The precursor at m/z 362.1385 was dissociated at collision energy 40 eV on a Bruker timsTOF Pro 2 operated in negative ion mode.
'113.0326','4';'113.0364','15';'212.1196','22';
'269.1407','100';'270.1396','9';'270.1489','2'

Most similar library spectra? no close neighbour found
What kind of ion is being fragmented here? [M+Cl]-
Formula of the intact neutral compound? C17H21N5O2
Peak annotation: 269.1407 C15H17N4O-, 212.1196 C13H14N3-, 113.0364 C4H5N2O2-
Which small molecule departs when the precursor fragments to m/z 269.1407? C2H4ClNO
Inferred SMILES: CNC(=O)NCC(=O)Nc1ccc(-c2ncc3n2CCCC3)cc1
